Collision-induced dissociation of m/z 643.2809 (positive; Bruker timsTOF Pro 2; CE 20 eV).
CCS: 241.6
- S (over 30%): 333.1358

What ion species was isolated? [2M+Na]+
If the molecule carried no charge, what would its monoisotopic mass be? 310.1463
Molecular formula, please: C14H22N4O2S
Which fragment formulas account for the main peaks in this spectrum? 333.1358 C14H22N4NaO2S+
